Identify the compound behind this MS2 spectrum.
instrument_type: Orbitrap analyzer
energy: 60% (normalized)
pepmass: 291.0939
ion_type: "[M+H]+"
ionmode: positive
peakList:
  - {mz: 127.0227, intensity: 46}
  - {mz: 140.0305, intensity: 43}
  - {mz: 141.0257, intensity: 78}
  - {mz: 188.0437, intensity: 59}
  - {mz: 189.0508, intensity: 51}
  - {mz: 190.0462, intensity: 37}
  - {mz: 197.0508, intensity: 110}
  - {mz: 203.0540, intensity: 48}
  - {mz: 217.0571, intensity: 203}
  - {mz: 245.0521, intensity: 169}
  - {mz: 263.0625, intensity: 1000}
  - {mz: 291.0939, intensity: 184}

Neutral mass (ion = [M+H]+): 291.0939 - 1.0073 = 290.0866 Da.
Within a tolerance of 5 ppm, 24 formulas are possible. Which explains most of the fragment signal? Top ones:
C15H12F2N2O2 -0.2 ppm, 97%
C8H20FN2O4PS +0.3 ppm, 97%
C9H20ClFN2O3S -0.3 ppm, 97%
Tied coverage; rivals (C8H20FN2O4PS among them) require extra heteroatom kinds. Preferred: C15H12F2N2O2, -0.2 ppm, RDBE 10.
Fragment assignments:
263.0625 C13H9F2N2O2+, loss of ethylene (C2H4)
245.0521 C13H7F2N2O+, loss of C2H6O
217.0571 C12H7F2N2+, loss of C3H6O2
203.0540 C12H7F2N+, loss of C3H6NO2
197.0508 C12H6FN2+, loss of C3H7FO2
Annotated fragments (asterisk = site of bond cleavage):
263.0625 *C1CC(*)c2c1c(C(=O)O)nn2-c1ccc(F)cc1F
Identified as (4R,7S)-Des-(3-amide-N-(tert-butyl)) Tedalinab-3-carboxylic Acid (C15H12F2N2O2); SMILES: C12CCC(C1)c1c2c(C(=O)O)nn1-c1ccc(F)cc1F
